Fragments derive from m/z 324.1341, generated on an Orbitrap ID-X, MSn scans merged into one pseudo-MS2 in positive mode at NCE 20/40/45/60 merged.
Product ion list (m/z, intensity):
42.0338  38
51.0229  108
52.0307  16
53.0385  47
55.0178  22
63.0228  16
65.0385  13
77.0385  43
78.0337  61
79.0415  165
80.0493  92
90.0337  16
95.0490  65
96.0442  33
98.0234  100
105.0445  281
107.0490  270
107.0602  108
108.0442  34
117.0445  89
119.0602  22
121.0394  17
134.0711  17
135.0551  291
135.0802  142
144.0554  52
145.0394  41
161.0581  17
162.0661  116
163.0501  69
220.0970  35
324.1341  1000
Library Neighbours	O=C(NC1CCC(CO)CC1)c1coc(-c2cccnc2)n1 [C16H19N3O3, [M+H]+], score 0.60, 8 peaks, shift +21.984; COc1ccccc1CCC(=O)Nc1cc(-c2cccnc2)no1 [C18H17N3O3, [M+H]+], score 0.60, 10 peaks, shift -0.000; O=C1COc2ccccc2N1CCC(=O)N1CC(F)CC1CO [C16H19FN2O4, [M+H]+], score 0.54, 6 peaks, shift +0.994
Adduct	[M+H]+
Formula	C18H17N3O3
Fragments	162.0661 C8H8N3O+, 135.0802 C9H11O+, 107.0490 C7H7O+, 80.0493 C5H6N+, 79.0415 C5H5N+
Rdbe	12
Smiles	CCOc1ccc(CC(=O)Nc2cc(-c3cccnc3)no2)cc1
Name	2-(4-ETHOXYPHENYL)-N-[3-(PYRIDIN-3-YL)-1,2-OXAZOL-5-YL]ACETAMIDE
